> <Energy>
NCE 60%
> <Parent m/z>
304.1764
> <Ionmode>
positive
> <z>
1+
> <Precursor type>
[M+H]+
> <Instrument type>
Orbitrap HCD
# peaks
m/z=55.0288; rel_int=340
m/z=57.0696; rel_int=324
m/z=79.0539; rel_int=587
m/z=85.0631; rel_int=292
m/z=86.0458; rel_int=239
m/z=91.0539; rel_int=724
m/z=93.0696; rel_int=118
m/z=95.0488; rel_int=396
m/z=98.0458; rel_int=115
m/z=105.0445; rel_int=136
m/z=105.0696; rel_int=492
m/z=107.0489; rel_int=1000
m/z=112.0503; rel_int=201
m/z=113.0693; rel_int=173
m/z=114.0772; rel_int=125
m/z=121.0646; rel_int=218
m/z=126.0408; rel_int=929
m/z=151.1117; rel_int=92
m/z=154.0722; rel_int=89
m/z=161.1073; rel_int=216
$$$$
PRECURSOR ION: C15H22N5O2+
FORMULA: C15H21N5O2
SMILES: CCC(C)c1ccc(OCC(=O)Nc2nnn(CC)n2)cc1
NAME: 2-[4-(butan-2-yl)phenoxy]-N-(2-ethyl-2H-tetrazol-5-yl)acetamide
